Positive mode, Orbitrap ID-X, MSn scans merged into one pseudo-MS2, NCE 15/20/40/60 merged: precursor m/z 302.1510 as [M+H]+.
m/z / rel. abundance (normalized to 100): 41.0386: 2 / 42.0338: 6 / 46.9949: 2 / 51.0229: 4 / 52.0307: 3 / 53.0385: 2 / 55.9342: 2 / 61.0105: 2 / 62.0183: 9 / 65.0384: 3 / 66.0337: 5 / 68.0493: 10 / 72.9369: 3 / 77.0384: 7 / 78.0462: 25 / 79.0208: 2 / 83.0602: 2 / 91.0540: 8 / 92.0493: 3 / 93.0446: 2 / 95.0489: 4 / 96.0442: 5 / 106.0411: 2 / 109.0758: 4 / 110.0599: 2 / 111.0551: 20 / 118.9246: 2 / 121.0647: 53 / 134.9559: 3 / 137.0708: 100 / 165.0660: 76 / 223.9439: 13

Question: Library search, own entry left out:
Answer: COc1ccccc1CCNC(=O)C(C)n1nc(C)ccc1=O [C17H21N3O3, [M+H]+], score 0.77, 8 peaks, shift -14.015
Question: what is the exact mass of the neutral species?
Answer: 301.1426
Question: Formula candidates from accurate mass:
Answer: C9H19N9OS (+1.3 ppm), C16H19N3O3 (+3.6 ppm), C10H21F2N3O5 (-4.0 ppm); 14 CHNOPSFCl formulas within 5 ppm
Question: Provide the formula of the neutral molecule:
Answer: C16H19N3O3
Question: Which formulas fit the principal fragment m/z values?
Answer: 165.0660 C8H9N2O2+; 137.0708 C7H9N2O+; 121.0647 C8H9O+
Question: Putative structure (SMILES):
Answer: COc1ccc(CNC(=O)C(C)n2nc(C)ccc2=O)cc1
